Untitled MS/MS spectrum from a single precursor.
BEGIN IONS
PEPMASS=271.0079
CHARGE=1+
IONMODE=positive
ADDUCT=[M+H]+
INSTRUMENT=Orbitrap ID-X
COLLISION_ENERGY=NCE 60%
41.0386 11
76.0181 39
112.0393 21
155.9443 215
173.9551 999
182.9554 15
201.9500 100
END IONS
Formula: C10H11BrN2O2
Smiles: O=C(c1ccc(Br)cn1)N1CC(CO)C1
